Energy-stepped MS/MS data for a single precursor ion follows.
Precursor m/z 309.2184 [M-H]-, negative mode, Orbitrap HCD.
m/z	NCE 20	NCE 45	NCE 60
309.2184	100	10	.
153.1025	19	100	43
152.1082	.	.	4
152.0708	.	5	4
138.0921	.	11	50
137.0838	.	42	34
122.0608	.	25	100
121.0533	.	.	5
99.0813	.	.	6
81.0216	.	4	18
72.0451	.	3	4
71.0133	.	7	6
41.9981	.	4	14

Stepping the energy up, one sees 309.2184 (C17H29N2O3-) lose its lead to 122.0608 (C7H8NO-).
FRAGMENTS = 153.1025 C8H13N2O-; 138.0921 C8H12NO-; 137.0838 C8H11NO-; 122.0608 C7H8NO-; 81.0216 C4H3NO-; 41.9981 CNO-
FORMULA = C17H30N2O3
SMILES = CCCCCC(O)CCC(=O)NNC1=CC(=O)CC(C)(C)C1
NAME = N'-(5,5-dimethyl-3-oxocyclohex-1-en-1-yl)-4-hydroxynonanehydrazide
